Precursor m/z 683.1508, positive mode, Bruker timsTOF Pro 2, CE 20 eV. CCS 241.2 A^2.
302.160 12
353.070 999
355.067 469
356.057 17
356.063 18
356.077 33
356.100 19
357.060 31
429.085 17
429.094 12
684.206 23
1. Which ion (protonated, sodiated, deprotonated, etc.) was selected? [2M+Na]+
2. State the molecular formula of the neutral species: C14H19ClN2O3S
3. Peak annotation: 353.070 C14H19ClN2NaO3S+
